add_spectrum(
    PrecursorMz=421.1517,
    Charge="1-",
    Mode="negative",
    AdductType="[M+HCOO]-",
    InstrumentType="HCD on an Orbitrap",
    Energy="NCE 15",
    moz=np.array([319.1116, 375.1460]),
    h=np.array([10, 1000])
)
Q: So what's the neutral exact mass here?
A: 376.1535
Q: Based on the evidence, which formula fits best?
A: C21H20N4O3
Q: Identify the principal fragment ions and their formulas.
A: 375.1460 C21H19N4O3-
Q: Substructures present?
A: amide, lactam, benzene ring, piperidine, imidazole
Q: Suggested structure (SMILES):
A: O=C1COc2ccc(C(=O)N3CCCCC3c3nc4ccccc4[nH]3)cc2N1
